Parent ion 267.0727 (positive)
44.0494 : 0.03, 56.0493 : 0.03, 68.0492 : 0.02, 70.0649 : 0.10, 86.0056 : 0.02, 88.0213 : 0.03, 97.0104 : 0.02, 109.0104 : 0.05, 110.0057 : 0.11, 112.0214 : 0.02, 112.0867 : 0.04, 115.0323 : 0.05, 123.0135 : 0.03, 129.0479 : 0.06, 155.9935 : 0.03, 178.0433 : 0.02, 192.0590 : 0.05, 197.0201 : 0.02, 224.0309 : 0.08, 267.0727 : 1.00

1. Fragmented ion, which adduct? [M+H]+
2. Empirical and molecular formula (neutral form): C11H14N4S2
3. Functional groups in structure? secondary amine, thioether, piperazine, thiophene
4. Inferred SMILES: C1(N2CCNCC2)=NN=C(c2cccs2)CS1
5. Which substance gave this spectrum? ZERENEX ZXG007313
6. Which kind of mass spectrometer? Orbitrap ID-X
7. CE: NCE 20/45/60 merged
